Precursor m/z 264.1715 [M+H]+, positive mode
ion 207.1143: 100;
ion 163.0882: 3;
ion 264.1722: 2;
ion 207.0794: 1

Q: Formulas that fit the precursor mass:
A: C7H21N9S (+0.6 ppm), C12H26NO3P (-3.1 ppm), C14H21N3O2 (+3.2 ppm), C9H22ClN7 (+6.5 ppm), C11H25N3O2S (-9.6 ppm); 8 CHNOPSFCl formulas within 10 ppm
Q: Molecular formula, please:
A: C14H21N3O2
Q: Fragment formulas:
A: 207.1143 C11H15N2O2+, 163.0882 C9H11N2O+
Q: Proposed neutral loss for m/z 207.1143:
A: C3H7N
Q: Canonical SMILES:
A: O=C(NC1CC1)c1nn(CC)c2c1CC(C)OC2C
Q: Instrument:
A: Bruker timsTOF Pro 2
Q: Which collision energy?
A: 20 eV
Q: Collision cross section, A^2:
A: 163.2
